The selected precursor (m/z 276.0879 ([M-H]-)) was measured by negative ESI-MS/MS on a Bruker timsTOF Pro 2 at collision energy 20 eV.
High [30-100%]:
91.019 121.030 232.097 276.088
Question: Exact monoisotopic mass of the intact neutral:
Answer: 277.0950
Question: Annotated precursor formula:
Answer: C14H14NO5-
Question: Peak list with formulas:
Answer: 232.097 C13H14NO3-, 121.030 C7H5O2-, 91.019 C6H3O-
Question: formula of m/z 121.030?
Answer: C7H5O2-
Question: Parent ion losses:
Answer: CO2 (carbon dioxide) to 232.097
Question: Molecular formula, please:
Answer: C14H15NO5
Question: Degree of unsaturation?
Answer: 8
Question: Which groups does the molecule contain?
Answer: carboxylic acid; amide; benzene ring; piperidine
Question: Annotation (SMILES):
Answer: O1COc2c1cccc2C(=O)N1CCCC(C(=O)O)C1
